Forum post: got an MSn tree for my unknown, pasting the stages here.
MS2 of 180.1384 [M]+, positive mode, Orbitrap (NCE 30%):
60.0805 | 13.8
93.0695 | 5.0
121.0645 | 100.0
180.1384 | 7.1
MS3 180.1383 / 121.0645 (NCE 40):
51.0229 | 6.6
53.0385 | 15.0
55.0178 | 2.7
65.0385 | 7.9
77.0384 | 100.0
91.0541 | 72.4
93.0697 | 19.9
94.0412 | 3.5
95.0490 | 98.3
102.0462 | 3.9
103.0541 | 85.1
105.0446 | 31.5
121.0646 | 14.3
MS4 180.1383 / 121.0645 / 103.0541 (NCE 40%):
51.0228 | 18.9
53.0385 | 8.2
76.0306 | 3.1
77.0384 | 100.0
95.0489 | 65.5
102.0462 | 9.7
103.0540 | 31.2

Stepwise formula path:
C11H18NO+, minus C3H9N gives C8H9O+, minus H2O gives C8H7+
{"formula": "C11H18NO+", "class": "Benzenoids > Benzene and substituted derivatives", "name": "Candicine", "smiles": "C[N+](C)(C)CCc1ccc(O)cc1", "reported_from": "Zanthoxylum rhoifolium, Zanthoxylum martinicense"}
